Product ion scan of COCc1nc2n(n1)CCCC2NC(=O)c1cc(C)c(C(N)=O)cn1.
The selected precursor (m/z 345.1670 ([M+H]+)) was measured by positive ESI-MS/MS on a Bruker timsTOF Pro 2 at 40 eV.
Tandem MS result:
150.0911	1000
135.0574	285 [C7H7N2O+]
295.1314	232
166.0987	197 [C8H12N3O+]
134.0725	185 [C7H8N3+]
110.0722	162 [C5H8N3+]
296.1185	144 [C15H14N5O2+]
313.1421	143
136.0880	101 [C7H10N3+]
163.0512	88 [C8H7N2O2+]
254.1046	82
268.1202	82
177.0784	63 [C8H9N4O+]
92.0500	60 [C6H6N+]
255.1124	54
153.0670	33
CCS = 187.2
